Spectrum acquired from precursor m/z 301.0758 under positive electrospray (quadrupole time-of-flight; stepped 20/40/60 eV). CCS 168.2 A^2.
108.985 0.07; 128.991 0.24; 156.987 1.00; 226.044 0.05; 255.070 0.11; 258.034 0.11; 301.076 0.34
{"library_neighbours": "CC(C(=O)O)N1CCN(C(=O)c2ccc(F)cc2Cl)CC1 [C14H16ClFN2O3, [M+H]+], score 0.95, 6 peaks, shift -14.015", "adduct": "[M+H]+", "neutral_mass": "300.0677", "formula": "C13H14ClFN2O3", "precursor_ion": "C13H15ClFN2O3+", "fragments": "258.034 C11H10ClFNO3+, 255.070 C12H13ClFN2O+, 226.044 C11H10ClFNO+, 156.987 C7H3ClFO+, 128.991 C6H3ClF+", "groups": "carboxylic acid; amide; tertiary amine; benzene ring; piperazine; aryl fluoride; aryl chloride", "smiles": "O=C(O)CN1CCN(C(=O)c2c(F)cccc2Cl)CC1"}
